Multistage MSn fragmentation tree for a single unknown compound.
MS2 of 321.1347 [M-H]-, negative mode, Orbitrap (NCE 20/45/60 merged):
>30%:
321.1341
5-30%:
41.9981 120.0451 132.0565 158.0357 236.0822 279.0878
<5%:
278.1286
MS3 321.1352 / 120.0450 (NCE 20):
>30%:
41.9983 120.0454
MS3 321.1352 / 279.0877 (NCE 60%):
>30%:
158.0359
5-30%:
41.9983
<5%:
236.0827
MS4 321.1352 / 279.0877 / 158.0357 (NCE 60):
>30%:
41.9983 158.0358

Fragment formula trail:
C18H17N4O2-, minus C11H11N3O gives C7H6NO-
C18H17N4O2-, minus C3H6 gives C15H11N4O2-, minus C7H7NO gives C8H4N3O-
FORMULA: C18H18N4O2
SMILES: CCCn1c(NC(=O)c2cccc(C(N)=O)c2)nc2ccccc21
NAME: Takinib
